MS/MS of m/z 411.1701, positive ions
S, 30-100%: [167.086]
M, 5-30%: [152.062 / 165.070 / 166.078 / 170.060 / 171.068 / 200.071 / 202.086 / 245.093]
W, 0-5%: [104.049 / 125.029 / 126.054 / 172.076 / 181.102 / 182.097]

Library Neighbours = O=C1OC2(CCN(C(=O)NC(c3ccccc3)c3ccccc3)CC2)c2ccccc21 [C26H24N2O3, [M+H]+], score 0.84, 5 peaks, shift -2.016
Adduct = [M+H]+
Candidate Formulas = C19H32Cl2O5 (+0.4 ppm), C26H22N2O3 (-0.5 ppm), C14H25F2N6O4P (-3.6 ppm); 75 CHNOPSFCl formulas within 5 ppm
Formula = C26H22N2O3
Smiles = COc1cc(=O)n(-c2ccccc2)cc1C(=O)NC(c1ccccc1)c1ccccc1
Instrument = Orbitrap ID-X
Collision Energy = 60% (normalized)
